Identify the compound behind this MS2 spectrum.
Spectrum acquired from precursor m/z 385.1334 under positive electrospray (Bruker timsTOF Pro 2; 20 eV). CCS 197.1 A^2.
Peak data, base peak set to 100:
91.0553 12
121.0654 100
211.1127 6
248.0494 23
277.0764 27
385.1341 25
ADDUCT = [M+H]+
FORMULA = C19H20N4O3S
SMILES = COc1ccc(CNC(=O)CSc2n[nH]c(=O)n2Cc2ccccc2)cc1
